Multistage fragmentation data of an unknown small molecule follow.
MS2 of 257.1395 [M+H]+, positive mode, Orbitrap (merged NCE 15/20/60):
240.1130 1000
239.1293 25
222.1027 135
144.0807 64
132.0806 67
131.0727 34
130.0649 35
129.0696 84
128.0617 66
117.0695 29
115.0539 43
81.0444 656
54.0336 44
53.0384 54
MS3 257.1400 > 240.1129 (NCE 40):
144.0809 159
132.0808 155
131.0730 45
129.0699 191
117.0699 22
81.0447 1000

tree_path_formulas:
C14H17N4O+ -(H3N)-> C14H14N3O+
Question: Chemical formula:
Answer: C14H16N4O
Question: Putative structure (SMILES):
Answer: NC1c2ccccc2CC1NC(=O)Cn1cccn1
